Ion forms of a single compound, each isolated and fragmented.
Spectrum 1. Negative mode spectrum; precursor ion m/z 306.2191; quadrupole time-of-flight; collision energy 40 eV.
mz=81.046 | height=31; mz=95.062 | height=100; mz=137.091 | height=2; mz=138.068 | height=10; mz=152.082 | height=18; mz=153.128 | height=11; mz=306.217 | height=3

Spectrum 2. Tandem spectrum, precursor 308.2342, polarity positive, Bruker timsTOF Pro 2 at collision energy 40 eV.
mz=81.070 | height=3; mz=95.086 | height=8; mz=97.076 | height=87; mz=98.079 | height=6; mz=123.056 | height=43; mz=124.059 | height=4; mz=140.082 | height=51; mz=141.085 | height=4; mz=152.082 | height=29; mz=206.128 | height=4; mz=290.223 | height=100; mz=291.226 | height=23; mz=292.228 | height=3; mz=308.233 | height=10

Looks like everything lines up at 307.2264 from 306.2191 as [M-H]-; 307.2269 from 308.2342 as [M+H]+ neutral.
FORMULA: C17H29N3O2
FRAGMENTS: from the [M-H]- precursor, 153.128 C10H17O-; 152.082 C7H10N3O-; 138.068 C6H8N3O-; 95.062 C5H7N2-; 81.046 C4H5N2-
SMILES: Cc1cc(C(=O)NCC2(O)CCC(C(C)(C)C)CC2)n(C)n1
